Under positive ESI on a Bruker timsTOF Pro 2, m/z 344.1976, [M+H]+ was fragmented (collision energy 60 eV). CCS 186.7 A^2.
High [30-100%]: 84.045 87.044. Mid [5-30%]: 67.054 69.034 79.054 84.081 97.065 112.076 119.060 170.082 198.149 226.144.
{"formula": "C19H25N3O3", "groups": "amide; benzene ring; morpholine; imidazole", "smiles": "CC1CN(C(=O)CCn2cnc3ccccc32)CC2(CCOCC2)O1"}
